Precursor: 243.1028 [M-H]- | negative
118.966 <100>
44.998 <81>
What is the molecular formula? C15H16O3
Ontology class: Phenylpropanoids and polyketides > Stilbenes
Give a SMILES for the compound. COc1cc(O)cc(CCc2cccc(O)c2)c1
Compound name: batatasin III
Reported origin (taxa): Dendrobium amoenum, Bulbophyllum guttulatum, Bulbophyllum fuscopurpureum, Dioscorea alata, among others
MS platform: Orbitrap ID-X
Energy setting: NCE 60
